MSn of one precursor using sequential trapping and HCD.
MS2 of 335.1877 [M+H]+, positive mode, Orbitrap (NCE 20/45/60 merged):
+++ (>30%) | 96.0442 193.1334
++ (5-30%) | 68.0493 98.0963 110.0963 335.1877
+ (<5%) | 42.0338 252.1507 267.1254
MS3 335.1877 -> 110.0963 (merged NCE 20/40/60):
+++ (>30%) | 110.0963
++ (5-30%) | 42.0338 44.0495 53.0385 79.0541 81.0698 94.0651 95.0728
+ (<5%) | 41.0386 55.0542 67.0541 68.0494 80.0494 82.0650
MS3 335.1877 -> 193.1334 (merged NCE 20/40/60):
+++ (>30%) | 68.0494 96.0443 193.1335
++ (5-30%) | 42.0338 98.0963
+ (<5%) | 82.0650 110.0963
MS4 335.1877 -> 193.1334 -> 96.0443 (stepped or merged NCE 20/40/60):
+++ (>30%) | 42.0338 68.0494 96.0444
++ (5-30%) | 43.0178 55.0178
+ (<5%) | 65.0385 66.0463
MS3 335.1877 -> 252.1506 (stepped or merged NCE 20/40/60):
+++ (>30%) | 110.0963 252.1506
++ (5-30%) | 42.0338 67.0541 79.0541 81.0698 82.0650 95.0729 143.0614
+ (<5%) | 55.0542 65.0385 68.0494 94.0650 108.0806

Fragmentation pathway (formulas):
C17H24FN4O2+ -(C10H12FN3O2)-> C7H12N+
C17H24FN4O2+ -(C6H7FN2O)-> C11H17N2O+ -(C6H11N)-> C5H6NO+
C17H24FN4O2+ -(C4H5NO)-> C13H19FN3O+
formula: C17H23FN4O2
smiles: Cc1cc(CN2CCC(COc3nc(C)nc(C)c3F)CC2)on1
